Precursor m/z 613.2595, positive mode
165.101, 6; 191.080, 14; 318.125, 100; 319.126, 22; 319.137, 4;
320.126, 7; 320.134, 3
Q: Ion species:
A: [2M+Na]+
Q: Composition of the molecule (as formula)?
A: C14H21N3O2S
Q: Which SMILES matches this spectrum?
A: C(CC(=O)N1CCCC1)NC(=O)NCCc1cccs1
Q: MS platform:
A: Bruker timsTOF Pro 2
Q: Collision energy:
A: 60 eV
Q: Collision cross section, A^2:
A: 245.1
